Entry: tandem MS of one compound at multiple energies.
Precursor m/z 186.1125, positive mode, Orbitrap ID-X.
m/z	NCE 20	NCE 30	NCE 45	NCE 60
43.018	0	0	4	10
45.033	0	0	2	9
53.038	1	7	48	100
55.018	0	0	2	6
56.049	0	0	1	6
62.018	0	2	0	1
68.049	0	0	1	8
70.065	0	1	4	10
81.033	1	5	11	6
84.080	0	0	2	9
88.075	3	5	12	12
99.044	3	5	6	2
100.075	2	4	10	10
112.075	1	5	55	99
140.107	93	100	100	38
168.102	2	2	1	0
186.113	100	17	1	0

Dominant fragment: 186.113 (C9H16NO3+) at low energy, 53.038 (C4H5+) at high energy.
1. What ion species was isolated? [M+H]+
2. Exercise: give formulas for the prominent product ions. 140.107 C8H14NO+; 112.075 C6H10NO+; 100.075 C5H10NO+; 88.075 C4H10NO+; 81.033 C5H5O+; 70.065 C4H8N+; 53.038 C4H5+
3. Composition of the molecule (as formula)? C9H15NO3
4. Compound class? Carboxylic acids and derivatives
5. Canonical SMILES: O=C(O)C1(N2CCOCC2)CCC1
